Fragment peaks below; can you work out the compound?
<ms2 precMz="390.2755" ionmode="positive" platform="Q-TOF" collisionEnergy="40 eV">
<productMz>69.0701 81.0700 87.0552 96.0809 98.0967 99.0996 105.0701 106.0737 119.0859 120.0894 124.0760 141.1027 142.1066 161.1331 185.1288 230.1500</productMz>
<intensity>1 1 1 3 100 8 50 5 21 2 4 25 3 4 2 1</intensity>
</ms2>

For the [M+H]+ case the neutral comes to 390.2755 - 1.0073 = 389.2682 Da.
21 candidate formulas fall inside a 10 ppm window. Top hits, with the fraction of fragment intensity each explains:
C22H35N3O3 +1.0 ppm, 95%
C16H36N7O2P +3.6 ppm, 95%
C15H32FN9O2 +4.9 ppm, 95%
Equal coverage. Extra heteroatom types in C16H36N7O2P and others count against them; C22H35N3O3 stands (+1.0 ppm, RDBE 7).
Reading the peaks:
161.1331 C12H17+, loss of C10H19N3O3
141.1027 C7H13N2O+, loss of C15H23NO2
124.0760 C7H10NO+, loss of C15H26N2O2
105.0701 C8H9+, loss of C14H27N3O3
98.0967 C6H12N+, loss of C16H24N2O3
All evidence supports C22H35N3O3 with the connectivity Cc1ccccc1C(NC(=O)N1CCCC(N(C)CC(=O)O)CC1)C(C)(C)C.
Caveat: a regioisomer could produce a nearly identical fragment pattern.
